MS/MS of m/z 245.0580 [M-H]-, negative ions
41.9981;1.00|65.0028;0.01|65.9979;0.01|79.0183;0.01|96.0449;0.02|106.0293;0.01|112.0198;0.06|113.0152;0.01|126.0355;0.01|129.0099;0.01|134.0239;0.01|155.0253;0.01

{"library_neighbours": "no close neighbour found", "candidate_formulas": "C9H11FN2O5 (+0.3 ppm), C13H6N6 (-0.5 ppm), C6H16Cl2N4O2 (+1.0 ppm), C6H12F2N2O6 (-4.3 ppm); 14 CHNOPSFCl formulas within 5 ppm", "formula": "C9H11FN2O5", "precursor_ion": "C9H10FN2O5-", "fragments": "41.9981 CNO-", "groups": "alcohol; pyrimidine; aryl fluoride", "smiles": "O=c1[nH]c(=O)n(C2CC(O)C(CO)O2)cc1F", "name": "floxuridine", "instrument": "Orbitrap ID-X", "collision_energy": "NCE 60%"}
